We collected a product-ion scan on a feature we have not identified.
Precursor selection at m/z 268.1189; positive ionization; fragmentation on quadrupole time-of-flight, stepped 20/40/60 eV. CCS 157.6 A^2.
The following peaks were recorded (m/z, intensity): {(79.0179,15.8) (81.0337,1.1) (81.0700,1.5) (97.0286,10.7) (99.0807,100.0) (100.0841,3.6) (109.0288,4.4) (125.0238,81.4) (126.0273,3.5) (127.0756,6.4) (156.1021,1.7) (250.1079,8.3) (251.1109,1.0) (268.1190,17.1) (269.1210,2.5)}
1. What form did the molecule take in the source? [M+H]+
2. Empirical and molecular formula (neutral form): C13H17NO5
3. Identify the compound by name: 5-{[(3-methyloxan-3-yl)formamido]methyl}furan-2-carboxylic acid
4. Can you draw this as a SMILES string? CC1(C(=O)NCc2ccc(C(=O)O)o2)CCCOC1
